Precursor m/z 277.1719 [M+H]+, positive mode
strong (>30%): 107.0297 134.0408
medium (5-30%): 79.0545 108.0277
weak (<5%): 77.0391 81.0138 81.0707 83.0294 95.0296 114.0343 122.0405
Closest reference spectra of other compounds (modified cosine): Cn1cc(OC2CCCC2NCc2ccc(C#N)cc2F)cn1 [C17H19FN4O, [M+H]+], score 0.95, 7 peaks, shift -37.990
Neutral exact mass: 276.1638
Candidate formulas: C13H22F2N2O2 (-1.1 ppm), C16H21FN2O (+3.0 ppm), C6H19F3N8O (+4.5 ppm); 13 CHNOPSFCl formulas within 10 ppm
MolecularFormula: C16H21FN2O
Note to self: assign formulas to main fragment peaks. 134.0408 C8H5FN+; 107.0297 C7H4F+; 79.0545 C6H7+
Translate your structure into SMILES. CC(CC1CCOCC1)NCc1cc(C#N)ccc1F
Known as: 4-fluoro-3-({[1-(oxan-4-yl)propan-2-yl]amino}methyl)benzonitrile
MS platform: Bruker timsTOF Pro 2
Energy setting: 60 eV
Collision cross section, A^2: 166.7
